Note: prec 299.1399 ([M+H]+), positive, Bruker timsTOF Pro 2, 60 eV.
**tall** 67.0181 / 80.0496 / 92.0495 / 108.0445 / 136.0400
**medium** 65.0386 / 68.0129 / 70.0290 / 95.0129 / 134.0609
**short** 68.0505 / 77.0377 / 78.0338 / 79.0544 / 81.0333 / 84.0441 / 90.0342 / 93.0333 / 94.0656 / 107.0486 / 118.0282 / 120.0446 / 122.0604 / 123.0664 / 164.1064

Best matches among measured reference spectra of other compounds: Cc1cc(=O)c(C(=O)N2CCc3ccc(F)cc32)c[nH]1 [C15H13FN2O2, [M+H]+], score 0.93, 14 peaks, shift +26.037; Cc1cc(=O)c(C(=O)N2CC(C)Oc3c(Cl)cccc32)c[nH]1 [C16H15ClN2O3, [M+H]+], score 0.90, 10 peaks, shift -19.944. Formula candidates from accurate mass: C17H18N2O3 (+3.0 ppm), C11H20F2N2O5 (-4.7 ppm), C13H22F3O2P (+5.6 ppm); 32 CHNOPSFCl formulas within 10 ppm. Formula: C17H18N2O3. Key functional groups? amide, benzene ring, pyridine. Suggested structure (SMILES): Cc1ccc2c(c1)N(C(=O)c1c[nH]c(C)cc1=O)CC(C)O2.
